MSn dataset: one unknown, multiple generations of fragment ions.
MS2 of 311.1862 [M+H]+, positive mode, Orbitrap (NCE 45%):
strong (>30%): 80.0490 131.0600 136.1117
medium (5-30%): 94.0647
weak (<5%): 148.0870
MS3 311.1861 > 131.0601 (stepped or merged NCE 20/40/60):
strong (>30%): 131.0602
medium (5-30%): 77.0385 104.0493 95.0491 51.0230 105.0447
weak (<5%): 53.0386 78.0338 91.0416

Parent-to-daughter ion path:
C18H23N4O+ -(C10H16N2O)-> C8H7N2+
1. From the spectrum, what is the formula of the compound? C18H22N4O
2. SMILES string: CC(C)CC(C(=O)NCc1nc2ccccc2[nH]1)n1cccc1
3. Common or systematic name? N-(1H-benzimidazol-2-ylmethyl)-4-methyl-2-(1H-pyrrol-1-yl)pentanamide
